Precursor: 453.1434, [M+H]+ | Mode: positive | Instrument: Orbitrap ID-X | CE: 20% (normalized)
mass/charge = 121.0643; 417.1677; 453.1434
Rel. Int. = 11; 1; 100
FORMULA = C22H21ClN6O3
SMILES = c1(-c2c3c(=O)n(C)c(=O)[nH]c3nn2Cc2ccc(OC)cc2)ccnc(NC2CC2)c1Cl
